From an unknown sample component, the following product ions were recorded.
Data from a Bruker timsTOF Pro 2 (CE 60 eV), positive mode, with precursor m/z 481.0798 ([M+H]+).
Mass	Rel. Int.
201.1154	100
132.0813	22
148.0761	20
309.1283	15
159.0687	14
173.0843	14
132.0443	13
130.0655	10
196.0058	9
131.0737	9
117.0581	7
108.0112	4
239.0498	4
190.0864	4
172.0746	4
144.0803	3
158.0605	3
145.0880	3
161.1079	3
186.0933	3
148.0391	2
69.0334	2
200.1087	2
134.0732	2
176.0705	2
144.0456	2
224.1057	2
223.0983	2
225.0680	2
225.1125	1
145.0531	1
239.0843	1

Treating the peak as [M+H]+ leaves a neutral of 481.0798 - 1.0073 = 480.0725 Da.
Allowing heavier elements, C21H25BrN2O4S fits at +1.4 ppm (RDBE 10).
Main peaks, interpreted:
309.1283 C15H21N2O3S+, loss of C6H5BrO
201.1154 C13H15NO+, loss of C8H11BrNO3S
173.0843 C11H11NO+, loss of C10H15BrNO3S
159.0687 C10H9NO+, loss of C11H17BrNO3S
148.0761 C9H10NO+, loss of C12H16BrNO3S
132.0813 C9H10N+, loss of C12H16BrNO4S
131.0737 C9H9N+, loss of C12H17BrNO4S
130.0655 C9H8N+, loss of C12H18BrNO4S
108.0112 C2H6NO2S+, loss of C19H20BrNO2
Fragment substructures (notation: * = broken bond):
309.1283 *CCCC(=O)N1CCCc2cc(S(=O)(=O)N(C)C)ccc21
201.1154 *CCCC(=O)N1CCCc2cc(*)ccc21
173.0843 *CC(=O)N1CCCc2cc(*)ccc21
159.0687 *C(=O)N1CCCc2cc(*)ccc21
Structure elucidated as CN(C)S(=O)(=O)c1ccc2c(c1)CCCN2C(=O)CCCOc1ccc(Br)cc1; its formula is C21H25BrN2O4S.
